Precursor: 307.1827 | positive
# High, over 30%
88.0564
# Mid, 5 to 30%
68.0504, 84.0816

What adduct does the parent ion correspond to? [M+H]+. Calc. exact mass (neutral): 306.1744. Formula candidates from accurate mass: C9H22N8O4 (-3.2 ppm), C17H23FN2O2 (+3.5 ppm), C10H20F2N8O (+8.5 ppm), C14H24F6 (-9.1 ppm); 21 CHNOPSFCl formulas within 10 ppm. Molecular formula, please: C17H23FN2O2. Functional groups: amide, secondary amine, benzene ring, piperidine, pyrrolidine. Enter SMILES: Cc1ccc(OC2CCN(C(=O)C3CC(F)CN3)CC2)cc1. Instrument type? Bruker timsTOF Pro 2. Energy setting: 60 eV. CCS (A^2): 180.2.
